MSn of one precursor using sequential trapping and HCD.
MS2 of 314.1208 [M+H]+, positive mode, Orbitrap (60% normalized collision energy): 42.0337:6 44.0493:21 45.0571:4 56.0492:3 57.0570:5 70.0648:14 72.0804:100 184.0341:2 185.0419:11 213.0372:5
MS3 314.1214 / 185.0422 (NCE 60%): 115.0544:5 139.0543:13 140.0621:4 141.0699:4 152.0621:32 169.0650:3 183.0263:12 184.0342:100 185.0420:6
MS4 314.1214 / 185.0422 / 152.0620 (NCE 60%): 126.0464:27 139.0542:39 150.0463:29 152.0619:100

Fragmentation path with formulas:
C18H20NO2S+, minus C6H11NO2 gives C12H9S+, minus HS gives C12H8+
Formula: C18H19NO2S
Smiles: CN(C)CCOc1ccc2c(c1)Sc1ccccc1CC2=O
